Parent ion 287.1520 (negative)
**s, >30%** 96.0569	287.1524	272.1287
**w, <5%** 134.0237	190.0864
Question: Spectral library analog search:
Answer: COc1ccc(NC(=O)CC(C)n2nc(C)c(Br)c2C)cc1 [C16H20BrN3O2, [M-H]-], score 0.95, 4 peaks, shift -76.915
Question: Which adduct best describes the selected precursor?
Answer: [M-H]-
Question: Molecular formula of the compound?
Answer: C15H20N4O2
Question: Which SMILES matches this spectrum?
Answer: COc1ccc(NC(=O)CC(C)n2nc(C)nc2C)cc1
Question: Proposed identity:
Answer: 3-(3,5-dimethyl-1H-1,2,4-triazol-1-yl)-N-(4-methoxyphenyl)butanamide
Question: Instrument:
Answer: Bruker timsTOF Pro 2
Question: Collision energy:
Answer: 20 eV
Question: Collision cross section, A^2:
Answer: 177.8
